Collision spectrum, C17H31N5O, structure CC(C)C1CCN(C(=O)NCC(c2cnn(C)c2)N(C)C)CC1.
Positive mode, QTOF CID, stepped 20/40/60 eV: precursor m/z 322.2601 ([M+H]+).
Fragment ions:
peaks = [(69.070, 13, "C5H9+"), (83.085, 3, "C6H11+"), (84.082, 3, "C5H10N+"), (98.060, 2, "C5H8NO+"), (98.097, 8, "C6H12N+"), (109.101, 3, "C8H13+"), (112.076, 12, "C6H10NO+"), (112.112, 12, "C7H14N+"), (126.128, 3, "C8H16N+"), (128.144, 5, "C8H18N+"), (150.067, 3, "C7H8N3O+"), (154.123, 76, "C9H16NO+"), (195.124, 2, "C9H15N4O+"), (277.203, 100, "C15H25N4O+"), (322.261, 6, "C17H32N5O+")]
